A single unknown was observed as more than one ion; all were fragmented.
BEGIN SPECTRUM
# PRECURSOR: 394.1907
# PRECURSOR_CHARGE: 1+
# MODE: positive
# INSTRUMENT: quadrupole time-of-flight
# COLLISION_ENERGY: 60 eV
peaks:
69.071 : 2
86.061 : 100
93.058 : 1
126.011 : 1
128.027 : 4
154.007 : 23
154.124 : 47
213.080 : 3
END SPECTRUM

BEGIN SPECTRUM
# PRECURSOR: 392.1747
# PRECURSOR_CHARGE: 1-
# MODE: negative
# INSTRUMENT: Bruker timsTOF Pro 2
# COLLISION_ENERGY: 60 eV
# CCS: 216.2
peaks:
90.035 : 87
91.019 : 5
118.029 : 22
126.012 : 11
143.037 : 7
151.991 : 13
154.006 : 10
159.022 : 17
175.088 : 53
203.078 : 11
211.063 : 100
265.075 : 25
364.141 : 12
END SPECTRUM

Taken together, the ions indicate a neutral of 393.1834 from 394.1907 as [M+H]+, 393.1820 from 392.1747 as [M-H]-.
Q: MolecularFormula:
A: C20H28ClN3O3
Q: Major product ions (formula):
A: from the [M-H]- precursor, 265.075 C13H14ClN2O2-; 211.063 C10H12ClN2O-; 175.088 C10H11N2O-; 118.029 C7H4NO-; 90.035 C6H4N-
Q: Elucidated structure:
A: CCCNC(=O)c1ccc(NC(=O)C2COCCN2CC2CCC2)cc1Cl
